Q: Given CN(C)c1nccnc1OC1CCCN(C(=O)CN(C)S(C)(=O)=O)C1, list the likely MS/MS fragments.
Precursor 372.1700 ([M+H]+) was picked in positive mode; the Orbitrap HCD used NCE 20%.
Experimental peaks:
m=233.095 h=100 C9H17N2O3S+; m=372.170 h=34 C15H26N5O4S+; m=122.027 h=14 C3H8NO2S+; m=84.081 h=12 C5H10N+; m=179.048 h=6 C5H11N2O3S+; m=140.082 h=6 C6H10N3O+; m=162.058 h=5; m=190.053 h=5 C7H12NO3S+
